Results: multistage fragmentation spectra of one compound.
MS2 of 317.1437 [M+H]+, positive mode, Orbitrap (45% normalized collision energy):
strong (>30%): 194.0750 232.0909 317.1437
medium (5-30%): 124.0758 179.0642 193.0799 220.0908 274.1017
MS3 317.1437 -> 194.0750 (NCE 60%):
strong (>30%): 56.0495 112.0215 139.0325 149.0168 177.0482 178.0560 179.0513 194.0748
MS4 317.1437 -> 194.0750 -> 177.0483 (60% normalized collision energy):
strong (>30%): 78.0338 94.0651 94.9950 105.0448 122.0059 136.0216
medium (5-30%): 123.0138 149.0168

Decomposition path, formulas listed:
C16H21N4OS+ -(C7H9NO)-> C9H12N3S+ -(H3N)-> C9H9N2S+
formula: C16H20N4OS
smiles: CCc1nc(N2CCN3C(=O)CCC3C2)c2scc(C)c2n1
